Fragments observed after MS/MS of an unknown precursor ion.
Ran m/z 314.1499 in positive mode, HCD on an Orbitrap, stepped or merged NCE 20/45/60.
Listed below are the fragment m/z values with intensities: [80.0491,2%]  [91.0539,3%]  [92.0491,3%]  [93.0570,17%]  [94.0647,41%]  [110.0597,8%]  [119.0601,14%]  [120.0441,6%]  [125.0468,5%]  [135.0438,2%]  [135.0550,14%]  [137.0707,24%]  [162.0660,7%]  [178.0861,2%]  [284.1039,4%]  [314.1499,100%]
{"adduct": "[M+H]+", "formula": "C17H19N3O3", "rdbe": "10", "smiles": "CCOc1ccc(C=NNC(=O)c2ccc(C)nc2)cc1OC"}
